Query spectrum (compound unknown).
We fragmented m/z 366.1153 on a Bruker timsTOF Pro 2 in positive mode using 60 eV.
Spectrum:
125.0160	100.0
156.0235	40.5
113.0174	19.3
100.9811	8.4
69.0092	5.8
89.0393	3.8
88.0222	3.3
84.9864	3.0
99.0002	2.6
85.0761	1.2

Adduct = [M+H]+
Formula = C16H20ClN5OS
Smiles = CCc1nnc(NC(=O)N2CCN(Cc3ccc(Cl)cc3)CC2)s1
